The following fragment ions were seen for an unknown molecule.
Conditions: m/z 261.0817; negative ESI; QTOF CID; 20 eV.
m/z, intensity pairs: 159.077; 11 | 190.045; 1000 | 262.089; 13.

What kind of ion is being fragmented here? [M-H]-
So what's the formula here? C12H14N4OS
Structural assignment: Cc1ccc(-c2nnc(SCCC(N)=O)[nH]2)cc1
